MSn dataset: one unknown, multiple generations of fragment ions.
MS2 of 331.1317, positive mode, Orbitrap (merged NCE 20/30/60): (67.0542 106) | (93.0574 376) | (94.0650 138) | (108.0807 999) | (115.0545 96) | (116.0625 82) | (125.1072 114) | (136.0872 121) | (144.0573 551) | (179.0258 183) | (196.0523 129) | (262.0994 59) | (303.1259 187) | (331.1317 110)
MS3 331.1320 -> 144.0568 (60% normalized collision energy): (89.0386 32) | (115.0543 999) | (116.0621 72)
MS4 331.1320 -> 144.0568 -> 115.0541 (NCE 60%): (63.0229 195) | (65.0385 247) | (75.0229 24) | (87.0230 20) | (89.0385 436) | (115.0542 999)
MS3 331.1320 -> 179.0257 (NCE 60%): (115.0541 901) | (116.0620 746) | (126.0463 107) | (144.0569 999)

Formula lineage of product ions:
C17H20ClN4O+ -(C7H12N4)-> C10H8ClO+
Adduct: [M+H]+
Formula: C17H19ClN4O
Smiles: Cn1nnc2c1CCC(NC(=O)C1CC1c1ccc(Cl)cc1)C2
